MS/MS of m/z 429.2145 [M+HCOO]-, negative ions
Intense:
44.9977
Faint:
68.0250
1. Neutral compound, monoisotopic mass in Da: 384.2161
2. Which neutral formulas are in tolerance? C21H28N4O3 (+0.4 ppm), C14H28N10OS (-1.4 ppm), C21H36O2S2 (+1.6 ppm), C16H29ClN8O (+2.6 ppm); 30 CHNOPSFCl formulas within 5 ppm
3. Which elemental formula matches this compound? C21H28N4O3
4. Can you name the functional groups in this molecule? amide; alcohol; secondary amine; benzene ring; morpholine; pyrazole
5. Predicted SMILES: O=C(c1ccc(CNC2CC(Cn3cccn3)CC2O)cc1)N1CCOCC1
6. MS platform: Orbitrap ID-X
7. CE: 60% (normalized)
